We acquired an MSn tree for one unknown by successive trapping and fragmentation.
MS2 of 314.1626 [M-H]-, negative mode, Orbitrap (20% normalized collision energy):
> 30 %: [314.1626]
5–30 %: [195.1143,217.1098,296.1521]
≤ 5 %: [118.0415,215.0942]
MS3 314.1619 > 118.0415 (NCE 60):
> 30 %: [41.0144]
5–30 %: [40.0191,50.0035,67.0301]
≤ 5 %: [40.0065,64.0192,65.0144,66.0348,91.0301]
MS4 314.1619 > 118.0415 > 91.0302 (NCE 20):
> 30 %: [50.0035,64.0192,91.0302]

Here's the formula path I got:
C16H20N5O2- -(C10H16N2O2)-> C6H4N3- -(CHN)-> C5H3N2-
FORMULA	C16H21N5O2
SMILES	CC(C)C(NC(=O)C1CCCC(=O)N1)c1nnc2ccccn12
